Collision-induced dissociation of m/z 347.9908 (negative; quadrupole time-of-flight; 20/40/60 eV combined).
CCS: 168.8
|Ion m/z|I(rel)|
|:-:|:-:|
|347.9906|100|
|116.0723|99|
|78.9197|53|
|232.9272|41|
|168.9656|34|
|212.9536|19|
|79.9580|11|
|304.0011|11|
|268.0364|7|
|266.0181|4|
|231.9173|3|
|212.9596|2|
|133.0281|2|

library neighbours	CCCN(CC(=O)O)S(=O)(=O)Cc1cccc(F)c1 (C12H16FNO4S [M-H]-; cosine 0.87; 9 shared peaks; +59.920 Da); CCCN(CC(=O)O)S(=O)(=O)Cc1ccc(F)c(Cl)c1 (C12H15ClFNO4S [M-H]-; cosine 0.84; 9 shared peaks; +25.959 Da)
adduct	[M-H]-
formula	C12H16BrNO4S
fragments	232.9272 C7H6BrO2S-, 116.0723 C5H10NO2-, 78.9197 Br-
diagnostic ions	78.9197 = bromide
smiles	CCCN(CC(=O)O)S(=O)(=O)Cc1ccc(Br)cc1
